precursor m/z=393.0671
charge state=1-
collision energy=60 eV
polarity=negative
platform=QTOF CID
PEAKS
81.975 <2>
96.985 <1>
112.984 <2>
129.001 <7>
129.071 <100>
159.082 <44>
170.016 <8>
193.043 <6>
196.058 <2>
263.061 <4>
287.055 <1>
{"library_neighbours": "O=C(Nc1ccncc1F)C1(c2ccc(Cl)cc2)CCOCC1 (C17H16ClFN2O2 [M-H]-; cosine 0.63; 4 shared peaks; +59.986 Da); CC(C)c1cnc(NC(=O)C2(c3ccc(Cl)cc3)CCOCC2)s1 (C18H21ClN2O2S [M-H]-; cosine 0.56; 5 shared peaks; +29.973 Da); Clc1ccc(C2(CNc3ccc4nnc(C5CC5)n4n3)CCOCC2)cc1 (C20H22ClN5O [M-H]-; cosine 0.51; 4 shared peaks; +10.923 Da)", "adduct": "[M-H]-", "formula": "C18H19ClN2O4S", "precursor_ion": "C18H18ClN2O4S-", "fragments": "193.043 C11H10ClO-; 159.082 C11H11O-; 129.071 C10H9-", "smiles": "CCOC(=O)c1csc(NC(=O)C2(c3ccc(Cl)cc3)CCOCC2)n1"}
